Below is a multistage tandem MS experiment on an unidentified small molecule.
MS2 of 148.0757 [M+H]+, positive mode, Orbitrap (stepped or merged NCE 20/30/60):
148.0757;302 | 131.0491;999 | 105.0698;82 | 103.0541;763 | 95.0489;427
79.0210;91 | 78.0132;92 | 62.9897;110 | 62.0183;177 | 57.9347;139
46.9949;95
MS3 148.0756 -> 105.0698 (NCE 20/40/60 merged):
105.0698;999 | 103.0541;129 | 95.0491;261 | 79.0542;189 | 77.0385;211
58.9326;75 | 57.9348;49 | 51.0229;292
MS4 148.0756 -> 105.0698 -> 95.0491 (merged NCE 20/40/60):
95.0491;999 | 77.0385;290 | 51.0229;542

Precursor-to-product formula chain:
C9H10NO+ -(CHNO)-> C8H9+
Question: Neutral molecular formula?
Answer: C9H9NO
Question: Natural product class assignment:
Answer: Shikimates and Phenylpropanoids > Phenylpropanoids (C6-C3)
Question: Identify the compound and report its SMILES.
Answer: NC(=O)C=Cc1ccccc1
Question: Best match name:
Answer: Cinnamamide
Question: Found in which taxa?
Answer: Penstemon whippleanus
